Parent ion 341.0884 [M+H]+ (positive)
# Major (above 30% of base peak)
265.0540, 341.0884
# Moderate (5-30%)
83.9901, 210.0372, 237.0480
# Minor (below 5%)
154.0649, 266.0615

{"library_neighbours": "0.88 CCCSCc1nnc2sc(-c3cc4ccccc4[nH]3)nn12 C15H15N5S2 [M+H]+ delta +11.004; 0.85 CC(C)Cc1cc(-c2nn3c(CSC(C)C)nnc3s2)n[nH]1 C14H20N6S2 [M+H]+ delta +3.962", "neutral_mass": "340.0816", "candidate_formulas": "C12H8F4N8 (+0.9 ppm), C17H16N4S2 (-1.5 ppm), C11H18ClF5N2S (+3.5 ppm); 48 CHNOPSFCl formulas within 5 ppm", "formula": "C17H16N4S2", "fragments": "265.0540 C14H9N4S+", "smiles": "CCCSCc1nnc2sc(-c3cccc4ccccc34)nn12", "instrument": "Orbitrap ID-X", "collision_energy": "NCE 20"}
